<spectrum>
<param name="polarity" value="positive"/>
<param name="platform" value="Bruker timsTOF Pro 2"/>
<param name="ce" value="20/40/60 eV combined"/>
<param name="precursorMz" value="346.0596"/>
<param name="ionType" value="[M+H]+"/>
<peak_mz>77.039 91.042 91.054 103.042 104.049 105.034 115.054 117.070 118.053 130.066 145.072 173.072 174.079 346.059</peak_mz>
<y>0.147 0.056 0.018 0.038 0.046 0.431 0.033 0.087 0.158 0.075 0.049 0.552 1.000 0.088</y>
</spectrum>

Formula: C16H12ClN3O4
Smiles: CC(Oc1ccc([N+](=O)[O-])cc1Cl)c1nnc(-c2ccccc2)o1
